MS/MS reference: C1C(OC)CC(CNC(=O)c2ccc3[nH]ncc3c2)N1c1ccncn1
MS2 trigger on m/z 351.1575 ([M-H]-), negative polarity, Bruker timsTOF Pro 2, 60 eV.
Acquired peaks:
94.0419   10% = C4H4N3-; 115.0293   2% = C7H3N2-; 116.0384   81% = C7H4N2-; 117.0458   57% = C7H5N2-; 142.0416   15% = C8H4N3-; 144.0543   2%; 156.0558   2% = C9H6N3-; 171.0437   2%; 172.0515   100% = C9H6N3O-
Collision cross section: 196.2
